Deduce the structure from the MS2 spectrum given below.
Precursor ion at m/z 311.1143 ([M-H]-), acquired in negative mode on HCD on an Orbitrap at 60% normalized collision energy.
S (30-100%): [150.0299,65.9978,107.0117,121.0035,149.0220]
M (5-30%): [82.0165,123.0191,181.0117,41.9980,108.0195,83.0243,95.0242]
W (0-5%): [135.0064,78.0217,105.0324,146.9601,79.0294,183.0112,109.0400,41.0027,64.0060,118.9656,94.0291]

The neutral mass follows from [M-H]- as 311.1143 + 1.0073 = 312.1216 Da.
Candidates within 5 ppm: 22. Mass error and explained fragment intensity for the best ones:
C10H17N8O2P +1.2 ppm, 96%
C16H16N4O3 -2.1 ppm, 96%
C9H13FN10O2 +2.8 ppm, 96%
Result: C16H16N4O3 (-2.1 ppm, RDBE 11). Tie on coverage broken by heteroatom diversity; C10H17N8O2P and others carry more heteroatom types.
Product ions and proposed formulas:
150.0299 C6H4N3O2-, loss of C10H11NO
149.0220 C6H3N3O2-, loss of C10H12NO
121.0035 C5HN2O2-, loss of C11H14N2O
107.0117 C4HN3O-, loss of C12H14NO2
41.9980 CNO-, loss of C15H15N3O2; cyanate
Structure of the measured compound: N-(2,6-DIMETHYLPHENYL)-2-{3-METHYL-4-OXO-4H,5H-[1,2]OXAZOLO[5,4-D]PYRIMIDIN-5-YL}ACETAMIDE, C16H16N4O3, c1(NC(=O)Cn2cnc3onc(C)c3c2=O)c(C)cccc1C.
